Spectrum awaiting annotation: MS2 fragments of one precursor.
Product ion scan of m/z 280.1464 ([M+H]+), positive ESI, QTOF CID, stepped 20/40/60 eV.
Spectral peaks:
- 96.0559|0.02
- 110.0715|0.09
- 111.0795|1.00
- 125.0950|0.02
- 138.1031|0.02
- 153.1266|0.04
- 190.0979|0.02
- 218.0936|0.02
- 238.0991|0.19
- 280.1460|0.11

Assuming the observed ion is [M+H]+, M is 280.1464 - 1.0073 = 279.1391 Da.
Accurate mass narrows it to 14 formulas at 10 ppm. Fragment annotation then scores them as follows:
C7H18FN9S +0.5 ppm, 100%
C14H18FN3O2 +2.9 ppm, 100%
C9H19ClFN7 +6.0 ppm, 100%
C7H15F2N9O +8.5 ppm, 100%
Peak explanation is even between C14H18FN3O2 and C7H18FN9S. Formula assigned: C14H18FN3O2 (+2.9 ppm, RDBE 7).
Fragment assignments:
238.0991 C11H13FN3O2+, loss of propene (C3H6)
110.0715 C5H8N3+, loss of C9H11FO2
Fragments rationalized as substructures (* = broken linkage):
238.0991 *Oc1cc(F)ccc1OCc1nnc(C)n1C
110.0715 *Cc1nnc(C)n1C
With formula C14H18FN3O2, the structure that explains the spectrum is Cc1nnc(COc2ccc(F)cc2OC(C)C)n1C.
